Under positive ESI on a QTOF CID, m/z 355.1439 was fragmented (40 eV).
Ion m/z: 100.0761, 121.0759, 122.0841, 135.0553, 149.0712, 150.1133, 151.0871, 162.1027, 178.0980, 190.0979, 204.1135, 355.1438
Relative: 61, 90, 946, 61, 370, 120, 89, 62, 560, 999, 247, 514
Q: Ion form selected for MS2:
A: [M+H]+
Q: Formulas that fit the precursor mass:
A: C15H22N4O4S (+1.3 ppm), C7H22Cl2F2N10 (-2.2 ppm), C13H19FN8OS (-5.7 ppm); 76 CHNOPSFCl formulas within 10 ppm
Q: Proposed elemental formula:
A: C15H22N4O4S
Q: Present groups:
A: amide, sulfonamide, pyridine, morpholine
Q: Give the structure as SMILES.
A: CN(C)c1ccc(C(=O)N2CC(S(=O)(=O)N3CCOCC3)C2)cn1
